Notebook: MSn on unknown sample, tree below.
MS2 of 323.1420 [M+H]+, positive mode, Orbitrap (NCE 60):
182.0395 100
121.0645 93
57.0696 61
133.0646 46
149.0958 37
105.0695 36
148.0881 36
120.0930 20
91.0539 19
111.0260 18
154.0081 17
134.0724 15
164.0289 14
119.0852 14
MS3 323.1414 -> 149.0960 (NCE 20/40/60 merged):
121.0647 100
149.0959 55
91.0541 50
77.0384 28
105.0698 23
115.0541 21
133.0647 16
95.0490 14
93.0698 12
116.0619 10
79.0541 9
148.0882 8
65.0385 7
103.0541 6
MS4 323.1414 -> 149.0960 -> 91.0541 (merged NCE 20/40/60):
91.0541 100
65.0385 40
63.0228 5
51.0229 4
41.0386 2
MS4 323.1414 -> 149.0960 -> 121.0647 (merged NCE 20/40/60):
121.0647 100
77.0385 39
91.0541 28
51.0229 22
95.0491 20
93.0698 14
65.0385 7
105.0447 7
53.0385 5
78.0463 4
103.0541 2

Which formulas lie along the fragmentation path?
C16H23N2O3S+ -(C6H10N2O2S)-> C10H13O+ -(C3H6O)-> C7H7+
C16H23N2O3S+ -(C6H10N2O2S)-> C10H13O+ -(C2H4)-> C8H9O+
Q: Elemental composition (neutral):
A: C16H22N2O3S
Q: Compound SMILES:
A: CCOc1ccc(C(C)(C)C)cc1S(=O)(=O)n1ccc(C)n1
